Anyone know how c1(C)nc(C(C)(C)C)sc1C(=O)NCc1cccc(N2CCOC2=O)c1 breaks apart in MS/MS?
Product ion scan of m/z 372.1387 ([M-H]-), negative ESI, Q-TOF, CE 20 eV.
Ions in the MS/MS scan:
productMz <- c(70.996, 145.077, 154.070, 173.072, 189.068, 217.062, 372.140)
relInt <- c(0.13, 0.35, 1.00, 0.17, 0.04, 0.25, 0.82)
ion <- c(NA, "C9H9N2-", "C8H12NS-", "C10H9N2O-", "C10H9N2O2-", "C11H9N2O3-", "C19H22N3O3S-")
Ion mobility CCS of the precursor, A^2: 198.4
